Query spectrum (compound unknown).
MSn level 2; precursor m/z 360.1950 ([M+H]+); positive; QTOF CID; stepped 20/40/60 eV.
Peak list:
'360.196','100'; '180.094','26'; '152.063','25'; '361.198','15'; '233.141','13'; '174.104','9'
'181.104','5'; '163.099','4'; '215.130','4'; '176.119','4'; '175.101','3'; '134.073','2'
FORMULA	C17H22FN7O
SMILES	CNC(=O)c1nc(C)c(C)c(N2CCC(Nc3ncnc(C)c3F)C2)n1
